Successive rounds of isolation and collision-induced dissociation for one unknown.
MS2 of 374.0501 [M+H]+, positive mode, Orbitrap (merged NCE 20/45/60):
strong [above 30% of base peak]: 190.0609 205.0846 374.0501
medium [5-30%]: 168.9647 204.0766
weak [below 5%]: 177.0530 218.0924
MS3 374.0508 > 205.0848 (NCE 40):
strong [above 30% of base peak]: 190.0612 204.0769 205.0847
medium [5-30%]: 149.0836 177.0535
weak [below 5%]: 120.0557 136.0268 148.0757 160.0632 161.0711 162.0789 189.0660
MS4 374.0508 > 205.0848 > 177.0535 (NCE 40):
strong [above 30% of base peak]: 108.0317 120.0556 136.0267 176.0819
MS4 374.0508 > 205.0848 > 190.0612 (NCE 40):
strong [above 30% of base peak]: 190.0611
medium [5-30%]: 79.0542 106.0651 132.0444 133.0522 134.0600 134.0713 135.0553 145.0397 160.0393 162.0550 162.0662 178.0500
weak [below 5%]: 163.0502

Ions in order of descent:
C17H17BrN3O2+ -(C7H6Br)-> C10H11N3O2+ -(C2H4)-> C8H7N3O2+
C17H17BrN3O2+ -(C7H6Br)-> C10H11N3O2+ -(CH3)-> C9H8N3O2+
What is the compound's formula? C17H16BrN3O2. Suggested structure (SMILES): C1CCc2[nH]c3c(Cc4cccc(Br)c4)c(=O)[nH]n3c(=O)c2C1.
